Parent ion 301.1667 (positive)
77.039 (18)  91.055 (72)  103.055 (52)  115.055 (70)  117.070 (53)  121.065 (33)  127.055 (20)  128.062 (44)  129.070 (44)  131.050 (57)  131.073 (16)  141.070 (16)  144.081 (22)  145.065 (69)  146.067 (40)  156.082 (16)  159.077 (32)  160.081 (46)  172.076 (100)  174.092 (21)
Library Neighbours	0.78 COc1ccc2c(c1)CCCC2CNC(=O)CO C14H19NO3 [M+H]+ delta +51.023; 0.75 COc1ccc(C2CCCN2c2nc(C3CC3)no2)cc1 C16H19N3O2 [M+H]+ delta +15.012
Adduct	[M+H]+
Formula	C16H20N4O2
Precursor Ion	C16H21N4O2+
Smiles	COc1ccc2c(c1)CC(C)N(C(=O)c1cn(C)nn1)C2C
Instrument	Bruker timsTOF Pro 2
Collision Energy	60 eV
Ccs	170.4
